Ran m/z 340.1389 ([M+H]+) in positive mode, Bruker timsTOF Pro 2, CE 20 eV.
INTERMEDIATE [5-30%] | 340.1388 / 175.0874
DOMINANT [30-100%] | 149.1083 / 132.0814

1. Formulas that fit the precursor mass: C16H21NO7 (-0.5 ppm), C12H26ClN5S2 (-0.6 ppm), C15H16F3N5O (+2.7 ppm), C16H25Cl2F2N (-4.7 ppm); 48 CHNOPSFCl formulas within 10 ppm
2. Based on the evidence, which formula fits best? C15H16F3N5O
3. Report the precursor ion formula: C15H17F3N5O+
4. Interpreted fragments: 175.0874 C10H11N2O+
5. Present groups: urea, pyridine, pyrazole, trifluoromethyl
6. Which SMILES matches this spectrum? Cn1cc(NC(=O)NC2CCCc3cccnc32)c(C(F)(F)F)n1
